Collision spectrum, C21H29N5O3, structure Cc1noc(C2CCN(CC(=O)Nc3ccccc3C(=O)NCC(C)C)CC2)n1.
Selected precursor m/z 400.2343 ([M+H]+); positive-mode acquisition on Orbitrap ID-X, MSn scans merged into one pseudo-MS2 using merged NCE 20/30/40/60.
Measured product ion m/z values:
# >30%
180.113 [C9H14N3O+]; 96.081 [C6H10N+]; 137.071 [C7H9N2O+]
# 5-30%
69.045 [C3H5N2+]; 83.024 [C3H3N2O+]; 53.039 [C4H5+]; 83.060 [C4H7N2+]; 42.034 [C2H4N+]; 81.057 [C5H7N+]; 80.049 [C5H6N+]
# <5%
81.033 [C5H5O+]; 327.145 [C17H19N4O3+]; 94.065 [C6H8N+]; 400.234 [C21H30N5O3+]
